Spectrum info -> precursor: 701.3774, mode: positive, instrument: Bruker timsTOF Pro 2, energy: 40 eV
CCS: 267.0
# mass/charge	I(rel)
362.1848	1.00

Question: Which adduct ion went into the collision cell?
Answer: [2M+Na]+
Question: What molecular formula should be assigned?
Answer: C20H25N3O2
Question: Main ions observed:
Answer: 362.1848 C20H25N3NaO2+
